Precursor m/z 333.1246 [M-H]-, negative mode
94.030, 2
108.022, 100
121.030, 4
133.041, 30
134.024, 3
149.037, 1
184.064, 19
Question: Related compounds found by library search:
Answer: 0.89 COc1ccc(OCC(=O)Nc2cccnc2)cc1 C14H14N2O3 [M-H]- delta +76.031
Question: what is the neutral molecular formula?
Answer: C20H18N2O3
Question: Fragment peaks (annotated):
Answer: 134.024 C7H4NO2-, 133.041 C7H5N2O-, 121.030 C7H5O2-, 108.022 C6H4O2-
Question: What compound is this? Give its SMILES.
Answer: O=C(COc1ccc(OCc2ccccc2)cc1)Nc1cccnc1
Question: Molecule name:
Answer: 2-[4-(benzyloxy)phenoxy]-N-(pyridin-3-yl)acetamide
Question: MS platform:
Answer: Bruker timsTOF Pro 2
Question: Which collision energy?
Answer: 40 eV
Question: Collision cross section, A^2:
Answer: 187.8
